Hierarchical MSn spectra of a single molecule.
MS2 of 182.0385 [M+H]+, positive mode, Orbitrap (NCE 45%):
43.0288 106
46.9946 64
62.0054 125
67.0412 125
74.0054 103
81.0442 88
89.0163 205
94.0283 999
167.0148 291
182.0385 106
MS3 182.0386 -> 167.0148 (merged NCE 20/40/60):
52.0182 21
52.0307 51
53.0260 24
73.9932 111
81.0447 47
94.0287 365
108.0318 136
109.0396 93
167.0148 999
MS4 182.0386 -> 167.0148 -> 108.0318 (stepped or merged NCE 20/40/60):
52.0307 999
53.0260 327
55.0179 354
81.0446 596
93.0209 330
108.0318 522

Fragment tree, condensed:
C7H8N3OS+ -(CH3)-> C6H5N3OS+ -(CHNS)-> C5H4N2O+
{"formula": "C7H7N3OS", "smiles": "CSc1n[nH]c(-c2ccco2)n1"}
